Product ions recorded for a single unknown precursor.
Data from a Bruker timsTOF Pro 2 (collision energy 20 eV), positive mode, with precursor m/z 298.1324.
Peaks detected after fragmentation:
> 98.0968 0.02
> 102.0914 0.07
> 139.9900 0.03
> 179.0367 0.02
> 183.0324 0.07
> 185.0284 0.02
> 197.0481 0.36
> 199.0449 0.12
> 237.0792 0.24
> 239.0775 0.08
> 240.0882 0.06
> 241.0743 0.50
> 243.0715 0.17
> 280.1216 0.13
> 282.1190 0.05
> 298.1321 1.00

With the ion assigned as [M+H]+, the free molecule has mass 298.1324 - 1.0073 = 297.1251.
28 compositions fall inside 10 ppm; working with C14H20ClN3O2 (+2.4 ppm; RDBE 6).
Peak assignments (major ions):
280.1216 C14H19ClN3O+, loss of water (H2O)
241.0743 C11H14ClN2O2+, loss of C3H7N
237.0792 C12H14ClN2O+, loss of C2H7NO
197.0481 C9H10ClN2O+, loss of C5H11NO
183.0324 C8H8ClN2O+, loss of C6H13NO
Candidate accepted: CC1CN(C(=O)c2ccc(Cl)cn2)CC(C)N1CCO, C14H20ClN3O2.
Isomeric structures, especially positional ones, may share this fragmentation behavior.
